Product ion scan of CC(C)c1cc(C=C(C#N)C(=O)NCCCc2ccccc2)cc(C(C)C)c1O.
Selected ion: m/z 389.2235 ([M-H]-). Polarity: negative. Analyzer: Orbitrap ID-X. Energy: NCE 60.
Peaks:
strong (>30%): 228.1386 [C15H18NO-] 65.9980
medium (5-30%): 373.1913 [C24H25N2O2-] 213.1152 [C14H15NO-] 212.1073 [C14H14NO-] 177.1280 [C12H17O-]
weak (<5%): 389.2221 [C25H29N2O2-]
